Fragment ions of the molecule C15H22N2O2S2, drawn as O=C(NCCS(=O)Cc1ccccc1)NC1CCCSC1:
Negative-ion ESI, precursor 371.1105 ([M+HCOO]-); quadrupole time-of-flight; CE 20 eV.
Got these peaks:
+++ [above 30% of base peak]: 159.0597,233.0420,280.0572,325.1043 | ++ [5-30%]: 116.0539,121.0112,139.0219,164.0528,165.0380,185.0746,371.1086 | + [below 5%]: 275.1222
Collision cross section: 190.0
